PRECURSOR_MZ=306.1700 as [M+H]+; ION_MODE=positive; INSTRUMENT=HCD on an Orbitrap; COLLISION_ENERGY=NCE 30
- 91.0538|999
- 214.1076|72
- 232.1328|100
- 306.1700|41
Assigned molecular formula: C17H23NO4. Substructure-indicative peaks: 91.0538 = benzyl/tropylium. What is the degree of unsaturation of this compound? 7. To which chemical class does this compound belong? Organic acids and derivatives / Carboxylic acids and derivatives. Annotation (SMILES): CCOC(=O)C1CCC(C(=O)OCC)N1Cc1ccccc1.
